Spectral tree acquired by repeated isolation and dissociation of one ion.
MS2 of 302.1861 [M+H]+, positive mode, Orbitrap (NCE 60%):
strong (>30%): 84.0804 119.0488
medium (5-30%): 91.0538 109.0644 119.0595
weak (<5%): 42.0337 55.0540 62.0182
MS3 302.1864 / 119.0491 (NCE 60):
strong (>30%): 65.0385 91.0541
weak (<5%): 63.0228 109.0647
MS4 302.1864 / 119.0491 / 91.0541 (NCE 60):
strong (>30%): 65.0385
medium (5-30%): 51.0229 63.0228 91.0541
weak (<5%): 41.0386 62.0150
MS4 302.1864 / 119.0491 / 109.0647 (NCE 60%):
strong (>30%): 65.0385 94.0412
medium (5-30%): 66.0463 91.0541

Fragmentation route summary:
C17H24N3O2+, minus C9H17N3O gives C8H7O+, minus CO gives C7H7+
FORMULA	C17H23N3O2
SMILES	Cc1ccc(C(=O)N2CCN(C(=O)CN3CCCC3)C2)cc1
